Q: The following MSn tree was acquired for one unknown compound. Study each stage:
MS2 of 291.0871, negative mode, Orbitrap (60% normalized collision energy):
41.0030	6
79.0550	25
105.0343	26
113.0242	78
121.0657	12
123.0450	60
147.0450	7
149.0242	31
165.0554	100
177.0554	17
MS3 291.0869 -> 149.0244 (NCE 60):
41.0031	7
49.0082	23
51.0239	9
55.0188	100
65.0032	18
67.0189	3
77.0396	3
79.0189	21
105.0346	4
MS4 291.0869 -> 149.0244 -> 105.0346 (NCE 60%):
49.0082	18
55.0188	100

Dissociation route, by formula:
C15H15O6- -(C7H10O3)-> C8H5O3- -(CO2)-> C7H5O-
ADDUCT	[M-H]-
FORMULA	C15H16O6
NP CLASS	Polyketides > Phloroglucinols > Dimeric phloroglucinols
SMILES	CC(=O)c1cc(C)c(O)c(CC2=C(O)C(C)OC2=O)c1O
NAME	Peniphenone D
